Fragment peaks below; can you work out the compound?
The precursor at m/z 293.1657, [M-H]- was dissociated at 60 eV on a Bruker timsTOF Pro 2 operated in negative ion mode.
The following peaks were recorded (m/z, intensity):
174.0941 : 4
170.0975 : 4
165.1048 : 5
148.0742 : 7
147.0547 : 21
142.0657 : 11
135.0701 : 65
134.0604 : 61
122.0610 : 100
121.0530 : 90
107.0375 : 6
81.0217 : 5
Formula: C19H22N2O
Rdbe: 10
Groups: methoxy, secondary amine, benzene ring, pyridine, alkyne
Smiles: C#CCC(NCc1ncc(C)c(OC)c1C)c1ccccc1
